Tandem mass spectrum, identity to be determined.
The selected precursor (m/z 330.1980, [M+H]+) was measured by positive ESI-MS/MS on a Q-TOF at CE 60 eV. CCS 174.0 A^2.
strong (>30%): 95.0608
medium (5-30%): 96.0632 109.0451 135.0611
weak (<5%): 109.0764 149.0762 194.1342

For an [M+H]+ ion, the uncharged species has mass 330.1980 - 1.0073 = 329.1907 Da.
Taking C19H24FN3O from the 24 candidates at 10 ppm (+1.2 ppm error, RDBE 9).
The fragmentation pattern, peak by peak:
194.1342 C12H17FN+, loss of C7H8N2O
149.0762 C10H10F+, loss of C9H15N3O
135.0611 C9H8F+, loss of C10H17N3O
109.0451 C7H6F+, loss of C12H19N3O; fluorobenzyl
95.0608 C5H7N2+, loss of C14H18FNO
Annotated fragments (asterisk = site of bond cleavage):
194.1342 *N1CCC(Cc2cccc(F)c2)CC1
109.0451 *Cc1cccc(F)c1
95.0608 *Cc1cnn(C)c1
The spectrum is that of 1-{4-[(3-fluorophenyl)methyl]piperidin-1-yl}-3-(1-methyl-1H-pyrazol-4-yl)propan-1-one, C19H24FN3O, SMILES Cn1cc(CCC(=O)N2CCC(Cc3cccc(F)c3)CC2)cn1.
